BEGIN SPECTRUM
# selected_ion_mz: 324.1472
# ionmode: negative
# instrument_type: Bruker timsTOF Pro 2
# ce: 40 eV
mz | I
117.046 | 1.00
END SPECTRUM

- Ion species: [M-H]-
- Exact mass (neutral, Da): 325.1539
- Predicted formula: C17H19N5O2
- SMILES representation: Cn1cc(C2OCCCC2NC(=O)c2cccc3nccn23)cn1
